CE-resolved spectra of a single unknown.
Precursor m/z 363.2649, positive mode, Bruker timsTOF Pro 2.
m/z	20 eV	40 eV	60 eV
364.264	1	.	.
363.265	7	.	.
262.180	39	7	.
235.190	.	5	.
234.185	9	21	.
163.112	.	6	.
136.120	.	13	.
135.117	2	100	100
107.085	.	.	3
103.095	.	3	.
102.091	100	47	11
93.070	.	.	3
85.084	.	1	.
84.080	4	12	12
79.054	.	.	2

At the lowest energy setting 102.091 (C5H12NO+) is the base peak; at the highest, 135.117 (C10H15+) is.
adduct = [M+H]+
fragments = 262.180 C16H24NO2+; 234.185 C15H24NO+; 135.117 C10H15+; 102.091 C5H12NO+; 84.080 C5H10N+
formula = C21H34N2O3
smiles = CC(C)C(NC(=O)C12CC3CC(CC(C3)C1)C2)C(=O)N1CCC(O)CC1
name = N-[1-(4-hydroxypiperidin-1-yl)-3-methyl-1-oxobutan-2-yl]adamantane-1-carboxamide
